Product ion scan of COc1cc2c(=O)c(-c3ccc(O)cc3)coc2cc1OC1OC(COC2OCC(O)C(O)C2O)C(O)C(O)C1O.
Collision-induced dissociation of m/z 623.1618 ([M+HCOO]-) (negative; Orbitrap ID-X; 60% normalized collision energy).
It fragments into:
Peak m/z  Relative intensity  Ion
283.0616  0.26  C16H11O5-
268.0377  1.00  C15H8O5-
240.0426  0.09  C14H8O4-
